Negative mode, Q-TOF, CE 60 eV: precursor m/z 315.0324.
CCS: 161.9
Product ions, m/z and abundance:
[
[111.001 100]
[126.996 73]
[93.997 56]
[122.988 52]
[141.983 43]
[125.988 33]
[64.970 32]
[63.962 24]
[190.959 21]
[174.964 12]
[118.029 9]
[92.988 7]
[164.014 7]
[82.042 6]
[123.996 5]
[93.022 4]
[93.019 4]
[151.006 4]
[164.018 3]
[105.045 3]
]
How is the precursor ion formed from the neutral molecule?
[M-H]-
Which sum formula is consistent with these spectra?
C11H13ClN4O3S
Please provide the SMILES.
COc1ccc(Cl)cc1S(=O)(=O)N(C)Cc1nnc[nH]1
